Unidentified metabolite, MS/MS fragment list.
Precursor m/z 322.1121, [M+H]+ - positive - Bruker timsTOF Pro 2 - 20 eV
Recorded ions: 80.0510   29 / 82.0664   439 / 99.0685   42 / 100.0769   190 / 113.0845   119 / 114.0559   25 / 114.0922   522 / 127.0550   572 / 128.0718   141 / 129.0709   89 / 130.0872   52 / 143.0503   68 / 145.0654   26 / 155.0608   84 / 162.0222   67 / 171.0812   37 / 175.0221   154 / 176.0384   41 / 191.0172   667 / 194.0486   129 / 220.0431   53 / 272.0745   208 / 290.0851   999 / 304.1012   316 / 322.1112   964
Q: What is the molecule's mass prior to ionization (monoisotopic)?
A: 321.1035
Q: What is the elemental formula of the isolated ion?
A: C16H20NO4S+
Q: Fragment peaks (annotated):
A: 304.1012 C16H18NO3S+, 290.0851 C15H16NO3S+, 272.0745 C15H14NO2S+, 191.0172 C10H7O2S+, 127.0550 C10H7+, 114.0922 C6H12NO+, 100.0769 C5H10NO+, 82.0664 C5H8N+
Q: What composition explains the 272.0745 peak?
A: C15H14NO2S+
Q: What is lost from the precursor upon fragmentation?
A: H2O (water) to 304.1012, CH4O (methanol) to 290.0851
Q: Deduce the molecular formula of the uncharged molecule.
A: C16H19NO4S
Q: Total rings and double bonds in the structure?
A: 8
Q: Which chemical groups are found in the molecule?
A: alcohol, methoxy, sulfonamide, benzene ring, pyrrolidine
Q: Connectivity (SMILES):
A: COC1CC(CO)N(S(=O)(=O)c2cccc3ccccc23)C1
